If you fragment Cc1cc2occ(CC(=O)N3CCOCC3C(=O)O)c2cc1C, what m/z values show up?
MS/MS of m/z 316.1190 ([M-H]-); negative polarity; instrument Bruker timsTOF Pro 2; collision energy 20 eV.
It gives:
{m=130.0514;h=100 [C5H8NO3-],m=159.0814;h=11 [C11H11O-],m=185.0613;h=19 [C12H9O2-],m=203.0722;h=71,m=272.1299;h=12 [C16H18NO3-],m=316.1209;h=12 [C17H18NO5-]}
CCS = 180.2
